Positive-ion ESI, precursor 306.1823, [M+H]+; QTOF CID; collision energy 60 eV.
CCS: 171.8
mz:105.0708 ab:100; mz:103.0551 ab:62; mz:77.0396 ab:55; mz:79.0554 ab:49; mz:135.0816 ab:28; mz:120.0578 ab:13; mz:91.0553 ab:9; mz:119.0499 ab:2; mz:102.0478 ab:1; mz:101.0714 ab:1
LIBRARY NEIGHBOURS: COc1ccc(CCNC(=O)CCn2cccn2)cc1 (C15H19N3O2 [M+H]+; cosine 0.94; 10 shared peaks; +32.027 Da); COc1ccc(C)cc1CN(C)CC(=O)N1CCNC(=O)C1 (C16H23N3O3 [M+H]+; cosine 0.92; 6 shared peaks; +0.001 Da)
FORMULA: C16H23N3O3
FRAGMENTS: 135.0816 C9H11O+, 105.0708 C8H9+, 103.0551 C8H7+, 91.0553 C7H7+, 79.0554 C6H7+, 77.0396 C6H5+
RDBE: 7
SMILES: COc1ccccc1C(C)N(C)CC(=O)N1CCNC(=O)C1
